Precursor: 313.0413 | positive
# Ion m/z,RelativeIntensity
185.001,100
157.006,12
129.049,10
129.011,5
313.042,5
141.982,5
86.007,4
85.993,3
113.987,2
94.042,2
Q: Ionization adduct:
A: [M+H]+
Q: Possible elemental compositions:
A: C13H13ClN2O3S (+1.5 ppm), C10H14ClFN2O4S (-2.1 ppm), C12H18Cl2O3S (-4.3 ppm), C9H15Cl2N4O2P (+9.8 ppm); 91 CHNOPSFCl formulas within 10 ppm
Q: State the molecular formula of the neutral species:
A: C13H13ClN2O3S
Q: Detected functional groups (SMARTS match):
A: amide; phenol; methoxy; benzene ring; thiazole; aryl chloride
Q: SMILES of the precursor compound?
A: COc1cc(C(=O)N(C)Cc2nccs2)cc(Cl)c1O
Q: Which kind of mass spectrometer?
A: Bruker timsTOF Pro 2
Q: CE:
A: stepped 20/40/60 eV
Q: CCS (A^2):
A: 171.5
